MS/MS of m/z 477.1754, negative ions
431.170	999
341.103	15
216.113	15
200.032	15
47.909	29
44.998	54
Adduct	[M+HCOO]-
Candidate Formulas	C22H23F3N4O2 (-0.3 ppm), C27H26ClFN2 (+0.8 ppm), C17H33ClO10 (+2.2 ppm), C19H39Cl2O2PS (-3.1 ppm), C14H31Cl2FN8S (+4.3 ppm); 86 CHNOPSFCl formulas within 5 ppm
Formula	C22H23F3N4O2
Fragments	431.170 C22H22F3N4O2-
Smiles	c1(CNC(=O)Cn2c(C)cc(-c3nnc(C4CCC4)o3)c2C)ccccc1C(F)(F)F
Instrument	Orbitrap ID-X
Collision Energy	20% (normalized)
